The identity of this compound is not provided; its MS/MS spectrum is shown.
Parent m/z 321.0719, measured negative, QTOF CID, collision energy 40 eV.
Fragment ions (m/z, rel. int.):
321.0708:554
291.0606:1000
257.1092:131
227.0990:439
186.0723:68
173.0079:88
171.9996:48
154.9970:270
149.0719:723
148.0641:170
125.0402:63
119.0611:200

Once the [M-H]- adduct is accounted for, M = 321.0719 + 1.0073 = 322.0792 Da.
Note: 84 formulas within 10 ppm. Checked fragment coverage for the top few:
C8H15FN8OS2 -0.8 ppm, 79%
C15H15FN2O3S +1.4 ppm, 98%
C9H16FN6O2PS +4.6 ppm, 82%
Most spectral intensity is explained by C15H15FN2O3S; it sits at +1.4 ppm with RDBE 9.
Assign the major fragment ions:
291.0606 C14H12FN2O2S-, loss of formaldehyde (CH2O)
173.0079 C7H6FO2S-, loss of C8H8N2O
171.9996 C7H5FO2S-, loss of C8H9N2O
154.9970 C7H4FOS-, loss of C8H10N2O2
149.0719 C8H9N2O-, loss of C7H5FO2S
148.0641 C8H8N2O-, loss of C7H6FO2S
119.0611 C7H7N2-, loss of C8H7FO3S
Q: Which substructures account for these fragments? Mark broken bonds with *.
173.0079 *S(=O)(=O)c1cc(F)ccc1C
171.9996 *S(=O)(=O)c1cc(F)ccc1C
149.0719 *Nc1cnc2c(c1)COCC2
148.0641 *Nc1cnc2c(c1)COCC2
The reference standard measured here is 5-fluoro-2-methyl-N-{5H,7H,8H-pyrano[4,3-b]pyridin-3-yl}benzene-1-sulfonamide, C15H15FN2O3S, Cc1ccc(F)cc1S(=O)(=O)Nc1cnc2c(c1)COCC2.
